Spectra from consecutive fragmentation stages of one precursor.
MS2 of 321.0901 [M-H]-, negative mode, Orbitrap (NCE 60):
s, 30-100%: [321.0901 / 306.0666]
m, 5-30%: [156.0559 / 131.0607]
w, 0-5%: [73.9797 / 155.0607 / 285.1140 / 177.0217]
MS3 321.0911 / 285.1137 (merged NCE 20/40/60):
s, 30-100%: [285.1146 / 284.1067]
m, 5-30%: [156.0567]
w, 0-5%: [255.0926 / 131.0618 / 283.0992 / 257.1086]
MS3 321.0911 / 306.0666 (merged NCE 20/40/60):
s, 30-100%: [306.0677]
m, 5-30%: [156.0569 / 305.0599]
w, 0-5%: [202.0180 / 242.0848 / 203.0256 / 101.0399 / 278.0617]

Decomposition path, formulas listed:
C18H14ClN4-, minus ClH gives C18H13N4-
C18H14ClN4-, minus CH3 gives C17H11ClN4-
Question: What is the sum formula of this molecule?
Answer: C18H15ClN4
Question: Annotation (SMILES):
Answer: Cc1cc2c(cc1Cl)Nc1cc(-c3ccccc3)nnc1N2C
Question: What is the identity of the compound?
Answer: 7-chloro-8,10-dimethyl-3-phenyl-5,10-dihydropyridazino[3,4-b]quinoxaline
